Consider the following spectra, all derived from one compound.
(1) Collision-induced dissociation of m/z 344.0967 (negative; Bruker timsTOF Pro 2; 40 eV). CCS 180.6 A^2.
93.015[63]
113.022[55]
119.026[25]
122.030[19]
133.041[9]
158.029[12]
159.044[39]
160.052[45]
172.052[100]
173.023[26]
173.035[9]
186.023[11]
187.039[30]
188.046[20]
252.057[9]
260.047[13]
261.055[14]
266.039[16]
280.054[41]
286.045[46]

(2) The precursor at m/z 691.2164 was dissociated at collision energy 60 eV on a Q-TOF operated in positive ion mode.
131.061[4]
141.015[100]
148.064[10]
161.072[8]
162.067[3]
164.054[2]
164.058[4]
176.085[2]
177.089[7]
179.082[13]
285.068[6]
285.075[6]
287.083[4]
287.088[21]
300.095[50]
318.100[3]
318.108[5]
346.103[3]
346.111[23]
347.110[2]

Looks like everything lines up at 345.1040 from 344.0967 as [M-H]-, 345.1046 from 691.2164 as [2M+H]+ neutral.
What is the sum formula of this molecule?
C16H13F2N5O2
Assigned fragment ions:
from the [2M+H]+ precursor, 346.111 C16H14F2N5O2+, 141.015 C7H3F2O+
Inferred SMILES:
O=C(Nc1ccc(OC)c(-n2nnnc2C)c1)c1ccc(F)cc1F
Name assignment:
2,4-difluoro-N-[4-methoxy-3-(5-methyl-1H-1,2,3,4-tetrazol-1-yl)phenyl]benzamide
